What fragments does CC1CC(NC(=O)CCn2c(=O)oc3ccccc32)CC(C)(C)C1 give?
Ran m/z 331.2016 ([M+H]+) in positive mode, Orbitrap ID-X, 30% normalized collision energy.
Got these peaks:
High [over 30%]	190.0499 [C10H8NO3+]
Mid [5 to 30%]	69.0696 [C5H9+], 83.0851 [C6H11+], 148.0391 [C8H6NO2+], 207.0766 [C10H11N2O3+]
Low [up to 5%]	57.0695 [C4H9+], 125.1322 [C9H17+], 331.2032 [C19H27N2O3+]
